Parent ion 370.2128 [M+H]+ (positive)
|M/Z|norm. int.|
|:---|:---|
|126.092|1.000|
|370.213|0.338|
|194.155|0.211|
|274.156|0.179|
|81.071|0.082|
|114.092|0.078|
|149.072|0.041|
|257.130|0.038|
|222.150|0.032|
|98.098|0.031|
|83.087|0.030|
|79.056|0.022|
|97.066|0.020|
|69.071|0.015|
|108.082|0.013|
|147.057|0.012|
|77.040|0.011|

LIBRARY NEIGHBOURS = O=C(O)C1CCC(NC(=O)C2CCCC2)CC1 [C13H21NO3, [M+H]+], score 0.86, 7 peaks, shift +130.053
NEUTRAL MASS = 369.2052
CANDIDATE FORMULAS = C21H27N3O3 (+0.8 ppm), C16H28ClN7O (+3.1 ppm), C11H25F6N7 (-5.5 ppm), C16H33FNO5P (-6.8 ppm), C18H37Cl2NS (+8.5 ppm); 44 CHNOPSFCl formulas within 10 ppm
FORMULA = C21H27N3O3
FRAGMENTS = 274.156 C15H20N3O2+; 194.155 C12H20NO+; 126.092 C7H12NO+
GROUPS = amide; phenol; benzene ring
SMILES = C1CCCC1C(=O)NC1CCC(c2nc(-c3ccc(O)c(C)c3)no2)CC1
INSTRUMENT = Bruker timsTOF Pro 2
COLLISION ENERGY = 20/40/60 eV combined
CCS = 191.9
